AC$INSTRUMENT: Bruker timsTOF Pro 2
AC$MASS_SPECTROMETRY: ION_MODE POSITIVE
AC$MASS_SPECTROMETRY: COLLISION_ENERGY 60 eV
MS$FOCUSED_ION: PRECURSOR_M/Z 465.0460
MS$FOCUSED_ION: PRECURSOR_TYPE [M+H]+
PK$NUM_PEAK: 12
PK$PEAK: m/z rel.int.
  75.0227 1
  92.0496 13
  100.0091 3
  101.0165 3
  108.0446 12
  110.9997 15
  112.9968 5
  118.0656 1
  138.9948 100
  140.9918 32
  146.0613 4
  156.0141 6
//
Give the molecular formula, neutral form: C19H17ClN4O4S2
Resolved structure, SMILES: O=C(CCNC(=O)c1ccc(Cl)cc1)Nc1ccc(S(=O)(=O)Nc2nccs2)cc1
